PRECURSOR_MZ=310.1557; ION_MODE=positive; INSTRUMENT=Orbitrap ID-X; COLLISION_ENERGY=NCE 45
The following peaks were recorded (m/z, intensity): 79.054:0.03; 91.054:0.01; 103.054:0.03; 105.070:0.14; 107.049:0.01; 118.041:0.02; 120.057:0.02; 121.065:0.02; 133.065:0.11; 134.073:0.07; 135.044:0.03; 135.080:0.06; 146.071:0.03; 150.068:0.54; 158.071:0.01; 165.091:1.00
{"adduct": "[M+H]+", "neutral_mass": "309.1477", "precursor_ion": "C18H20N3O2+", "fragments": "165.091 C10H13O2+, 150.068 C9H10O2+, 105.070 C8H9+", "diagnostic_ions": "121.065 = methoxybenzyl", "formula": "C18H19N3O2", "rdbe": "11", "groups": "methoxy; aniline nitrogen; benzene ring", "smiles": "COc1ccc(CCNc2cnc3ccccc3n2)cc1OC"}
